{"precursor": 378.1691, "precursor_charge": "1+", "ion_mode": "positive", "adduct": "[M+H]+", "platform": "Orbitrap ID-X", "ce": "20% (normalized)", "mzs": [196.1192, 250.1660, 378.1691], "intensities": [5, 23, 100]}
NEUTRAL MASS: 377.1619
FORMULA: C18H24ClN5O2
RDBE: 9
SMILES: CC(C)NC(=O)c1nnc(N2CCC(Oc3ccccc3Cl)CC2)n1C
